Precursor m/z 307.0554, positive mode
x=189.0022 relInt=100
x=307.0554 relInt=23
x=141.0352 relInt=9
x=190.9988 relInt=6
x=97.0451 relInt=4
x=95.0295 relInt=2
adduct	[M+H]+
formula	C14H11FN2O3S
precursor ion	C14H12FN2O3S+
rdbe	10
smiles	COc1cc(F)ccc1S(=O)(=O)n1cnc2ccccc21
name	1-(4-fluoro-2-methoxybenzenesulfonyl)-1H-1,3-benzodiazole
instrument	Bruker timsTOF Pro 2
collision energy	20 eV
ccs	160.9
